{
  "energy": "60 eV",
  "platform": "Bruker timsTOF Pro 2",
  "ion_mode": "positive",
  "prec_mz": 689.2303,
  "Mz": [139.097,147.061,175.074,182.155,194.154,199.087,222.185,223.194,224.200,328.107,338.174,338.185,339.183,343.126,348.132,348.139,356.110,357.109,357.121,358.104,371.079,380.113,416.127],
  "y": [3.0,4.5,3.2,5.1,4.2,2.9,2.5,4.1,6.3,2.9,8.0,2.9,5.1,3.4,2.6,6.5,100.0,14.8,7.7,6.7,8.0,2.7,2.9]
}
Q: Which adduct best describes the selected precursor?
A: [2M+Na]+
Q: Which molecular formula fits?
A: C18H20FNO2S
Q: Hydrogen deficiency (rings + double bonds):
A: 9
Q: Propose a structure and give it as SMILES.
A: c1(F)cccc(C2(CNC(=O)c3sccc3C)CCOCC2)c1
